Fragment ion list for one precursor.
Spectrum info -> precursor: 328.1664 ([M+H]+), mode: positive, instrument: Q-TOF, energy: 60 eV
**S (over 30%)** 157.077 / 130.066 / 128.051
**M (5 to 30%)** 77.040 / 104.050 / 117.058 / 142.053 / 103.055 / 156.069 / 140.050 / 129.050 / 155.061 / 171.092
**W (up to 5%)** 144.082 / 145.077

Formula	C18H21N3O3
Smiles	O=C(O)CN(C(=O)CCc1cnn(-c2ccccc2)c1)C1CCC1
